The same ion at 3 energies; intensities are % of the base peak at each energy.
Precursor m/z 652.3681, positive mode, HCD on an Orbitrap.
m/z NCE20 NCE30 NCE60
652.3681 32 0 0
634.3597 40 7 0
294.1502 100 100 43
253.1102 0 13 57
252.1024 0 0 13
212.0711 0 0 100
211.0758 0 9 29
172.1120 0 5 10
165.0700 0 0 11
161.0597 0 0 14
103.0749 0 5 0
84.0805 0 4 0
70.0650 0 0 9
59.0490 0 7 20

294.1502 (C19H20NO2+) is most intense at low collision energy but is overtaken by 212.0711 (C13H10NO2+) at high collision energy.
Adduct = [M+H]+
Formula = C34H53NO11
Class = Benzenoids > Phenanthrenes and derivatives
Smiles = C=CCN1CCC23c4c5ccc(O)c4OC2C(OCCOCCOCCOCCOCCOCCOCCOC)CCC3(O)C1C5
Name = Naloxegol
